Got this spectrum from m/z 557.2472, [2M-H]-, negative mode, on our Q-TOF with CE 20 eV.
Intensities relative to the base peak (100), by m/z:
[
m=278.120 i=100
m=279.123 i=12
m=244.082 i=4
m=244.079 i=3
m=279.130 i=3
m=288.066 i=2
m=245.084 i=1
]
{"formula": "C15H18FNO3"}
